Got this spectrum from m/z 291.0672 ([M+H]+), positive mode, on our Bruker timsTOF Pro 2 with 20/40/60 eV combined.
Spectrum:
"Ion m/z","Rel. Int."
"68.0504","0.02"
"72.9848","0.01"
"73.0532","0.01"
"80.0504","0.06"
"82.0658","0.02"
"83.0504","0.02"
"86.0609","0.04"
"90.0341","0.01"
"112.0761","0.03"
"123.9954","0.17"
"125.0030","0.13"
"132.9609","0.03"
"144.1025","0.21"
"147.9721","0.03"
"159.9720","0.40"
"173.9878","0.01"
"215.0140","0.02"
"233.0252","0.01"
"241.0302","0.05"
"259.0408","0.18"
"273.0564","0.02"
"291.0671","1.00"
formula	C12H16Cl2N2O2
smiles	COC1CC(CO)N(Cc2ncc(Cl)cc2Cl)C1
